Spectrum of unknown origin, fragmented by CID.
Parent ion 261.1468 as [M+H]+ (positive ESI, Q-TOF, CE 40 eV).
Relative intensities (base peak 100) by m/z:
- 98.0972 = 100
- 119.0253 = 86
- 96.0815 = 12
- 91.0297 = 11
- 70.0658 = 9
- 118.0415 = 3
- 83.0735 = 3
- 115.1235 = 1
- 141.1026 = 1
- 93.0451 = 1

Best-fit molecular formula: C12H16N6O
Canonical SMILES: N(C(=O)c1ccc2[nH]nnc2n1)C1CCN(C)CC1
